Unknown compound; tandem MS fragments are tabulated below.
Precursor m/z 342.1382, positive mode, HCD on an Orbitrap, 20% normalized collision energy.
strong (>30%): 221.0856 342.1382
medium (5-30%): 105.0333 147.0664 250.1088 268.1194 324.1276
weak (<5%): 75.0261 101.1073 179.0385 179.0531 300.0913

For [M+H]+ the neutral molecule weighs 342.1382 - 1.0073 = 341.1309.
At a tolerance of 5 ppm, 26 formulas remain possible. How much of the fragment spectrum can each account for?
C9H20F5N5OS +0.1 ppm, 74%
C17H19N5OS -0.3 ppm, 100%
C9H21ClFN9S -1.2 ppm, 70%
C14H17F2N5O3 +2.9 ppm, 70%
C14H20FN5O2S -3.7 ppm, 71%
C17H19N5OS accounts for the largest share of fragment intensity and is selected (-0.3 ppm, RDBE 11).
The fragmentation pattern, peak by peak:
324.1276 C17H18N5S+, loss of water (H2O)
268.1194 C14H14N5O+, loss of C3H6S
250.1088 C14H12N5+, loss of C3H8OS
221.0856 C10H13N4S+, loss of C7H7NO
147.0664 C7H7N4+, loss of C10H13NOS
105.0333 C7H5O+, loss of C10H15N5S; benzoyl
Parts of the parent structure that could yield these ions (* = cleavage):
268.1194 *c1ccc2nnc(CCNC(=O)c3ccccc3)n2n1
221.0856 *CCc1nnc2ccc(SC(C)C)nn12
147.0664 *CCc1nnc2ccc(*)nn12
105.0333 *C(=O)c1ccccc1
Match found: C17H19N5OS / CC(C)Sc1ccc2nnc(CCNC(=O)c3ccccc3)n2n1
